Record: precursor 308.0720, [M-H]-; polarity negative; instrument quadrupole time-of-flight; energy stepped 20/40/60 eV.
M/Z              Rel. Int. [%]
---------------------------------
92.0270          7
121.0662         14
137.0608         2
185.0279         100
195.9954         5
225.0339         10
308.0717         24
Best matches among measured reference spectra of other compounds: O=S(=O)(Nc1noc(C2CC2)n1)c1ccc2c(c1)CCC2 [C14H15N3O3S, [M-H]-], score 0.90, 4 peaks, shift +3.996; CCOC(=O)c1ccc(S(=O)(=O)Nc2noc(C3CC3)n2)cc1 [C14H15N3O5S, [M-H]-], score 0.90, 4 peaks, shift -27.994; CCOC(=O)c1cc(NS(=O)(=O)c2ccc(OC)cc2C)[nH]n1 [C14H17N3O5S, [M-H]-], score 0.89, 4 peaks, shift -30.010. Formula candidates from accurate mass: C10H16FN3O5S (-0.6 ppm), C10H13F6NO3 (-2.2 ppm), C13H15N3O4S (+3.1 ppm), C11H17FNO6P (+4.9 ppm), C9H19Cl2F2N3O2 (-9.6 ppm); 57 CHNOPSFCl formulas within 10 ppm. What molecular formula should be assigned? C13H15N3O4S. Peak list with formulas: 185.0279 C8H9O3S-, 121.0662 C8H9O-, 92.0270 C4H2N3-. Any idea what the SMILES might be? CCOc1cccc(S(=O)(=O)Nc2noc(C3CC3)n2)c1.
